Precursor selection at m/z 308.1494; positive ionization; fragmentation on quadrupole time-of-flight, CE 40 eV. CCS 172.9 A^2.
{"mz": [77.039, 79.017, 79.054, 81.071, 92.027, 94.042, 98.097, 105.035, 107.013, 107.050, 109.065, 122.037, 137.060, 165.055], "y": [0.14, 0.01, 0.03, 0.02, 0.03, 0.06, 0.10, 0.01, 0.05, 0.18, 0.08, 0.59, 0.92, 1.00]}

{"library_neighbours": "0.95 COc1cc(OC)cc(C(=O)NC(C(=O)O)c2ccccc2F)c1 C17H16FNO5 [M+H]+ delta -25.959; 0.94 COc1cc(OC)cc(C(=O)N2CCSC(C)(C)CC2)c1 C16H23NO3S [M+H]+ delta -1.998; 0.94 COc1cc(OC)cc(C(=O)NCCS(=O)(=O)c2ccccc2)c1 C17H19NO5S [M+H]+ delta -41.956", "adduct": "[M+H]+", "neutral_mass": "307.1420", "candidate_formulas": "C12H17F4N5 (+0.4 ppm), C16H21NO5 (+0.5 ppm), C11H22ClN5O3 (+3.3 ppm), C12H22F5NS (+9.2 ppm); 25 CHNOPSFCl formulas within 10 ppm", "formula": "C16H21NO5", "precursor_ion": "C16H22NO5+", "diagnostic_ions": "77.039 = phenyl", "groups": "carboxylic acid, amide, methoxy, benzene ring", "smiles": "COc1cc(OC)cc(C(=O)NC2(C(=O)O)CCCCC2)c1"}
